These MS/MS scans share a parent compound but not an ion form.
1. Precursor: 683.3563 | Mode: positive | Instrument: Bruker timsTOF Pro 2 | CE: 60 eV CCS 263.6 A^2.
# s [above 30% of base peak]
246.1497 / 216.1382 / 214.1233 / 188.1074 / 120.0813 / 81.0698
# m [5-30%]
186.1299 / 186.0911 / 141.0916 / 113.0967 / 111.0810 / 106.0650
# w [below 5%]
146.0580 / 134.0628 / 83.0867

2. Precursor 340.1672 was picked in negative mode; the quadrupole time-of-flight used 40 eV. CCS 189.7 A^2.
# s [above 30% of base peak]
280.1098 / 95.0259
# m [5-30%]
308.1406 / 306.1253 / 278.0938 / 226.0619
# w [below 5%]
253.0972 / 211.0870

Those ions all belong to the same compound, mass 341.1745 from 683.3563 as [2M+H]+; 341.1745 from 340.1672 as [M-H]-.
Formula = C19H23N3O3
Fragments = from the [M-H]- precursor, 306.1253 C18H16N3O2-, 280.1098 C16H14N3O2-, 278.0938 C16H12N3O2-, 226.0619 C12H8N3O2-, 95.0259 C4H3N2O-
Smiles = COCCC1(C(=O)Nc2cccc(Cn3cccnc3=O)c2)CCC1
